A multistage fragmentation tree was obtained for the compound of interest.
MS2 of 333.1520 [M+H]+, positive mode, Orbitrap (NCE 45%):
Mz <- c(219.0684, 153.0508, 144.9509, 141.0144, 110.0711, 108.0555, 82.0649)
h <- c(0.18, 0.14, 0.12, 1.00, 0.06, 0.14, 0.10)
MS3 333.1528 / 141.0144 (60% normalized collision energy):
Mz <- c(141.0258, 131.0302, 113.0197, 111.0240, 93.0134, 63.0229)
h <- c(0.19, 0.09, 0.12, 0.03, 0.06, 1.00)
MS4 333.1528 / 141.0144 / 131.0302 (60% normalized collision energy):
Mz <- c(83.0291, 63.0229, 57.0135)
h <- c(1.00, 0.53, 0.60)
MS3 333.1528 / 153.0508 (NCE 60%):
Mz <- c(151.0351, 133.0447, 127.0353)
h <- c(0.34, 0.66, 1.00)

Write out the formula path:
C17H19F2N4O+, minus C10H16N4 gives C7H3F2O+
Q: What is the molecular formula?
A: C17H18F2N4O
Q: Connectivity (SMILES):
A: C1CN(C(=O)c2cc(F)cc(F)c2)CCC1c1nncn1C1CC1
